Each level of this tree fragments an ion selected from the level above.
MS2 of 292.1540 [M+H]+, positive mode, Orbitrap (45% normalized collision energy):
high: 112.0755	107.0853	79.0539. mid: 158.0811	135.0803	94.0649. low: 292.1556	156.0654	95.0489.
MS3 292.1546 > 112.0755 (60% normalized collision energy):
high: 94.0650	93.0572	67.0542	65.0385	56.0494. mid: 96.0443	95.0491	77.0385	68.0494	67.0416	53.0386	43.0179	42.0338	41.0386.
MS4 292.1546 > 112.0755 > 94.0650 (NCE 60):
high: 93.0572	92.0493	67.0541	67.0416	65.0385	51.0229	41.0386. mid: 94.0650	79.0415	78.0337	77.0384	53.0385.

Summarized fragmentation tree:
C16H22NO4+ -(C10H12O3)-> C6H10NO+ -(H2O)-> C6H8N+
{"formula": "C16H21NO4", "smiles": "O=C(O)C1CC2OCCC2N1C(=O)C1CC2C=CC1CC2"}
